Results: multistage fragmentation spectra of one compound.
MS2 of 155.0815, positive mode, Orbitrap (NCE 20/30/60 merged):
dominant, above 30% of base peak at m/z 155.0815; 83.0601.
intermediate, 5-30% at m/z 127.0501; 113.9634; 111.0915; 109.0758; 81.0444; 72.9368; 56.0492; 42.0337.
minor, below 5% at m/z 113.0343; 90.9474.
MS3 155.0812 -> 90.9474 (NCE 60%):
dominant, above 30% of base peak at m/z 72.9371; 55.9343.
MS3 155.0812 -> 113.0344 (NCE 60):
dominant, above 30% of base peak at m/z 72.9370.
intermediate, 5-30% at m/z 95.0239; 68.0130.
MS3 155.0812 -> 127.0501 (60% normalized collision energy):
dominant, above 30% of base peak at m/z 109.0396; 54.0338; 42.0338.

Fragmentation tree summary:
C7H11N2O2+ -(C3H6)-> C4H5N2O2+
C7H11N2O2+ -(C2H4)-> C5H7N2O2+
- PRECURSOR_TYPE: [M+H]+
- Which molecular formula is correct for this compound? C7H10N2O2
- Elucidated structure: O=C(O)c1nccn1C(C)C
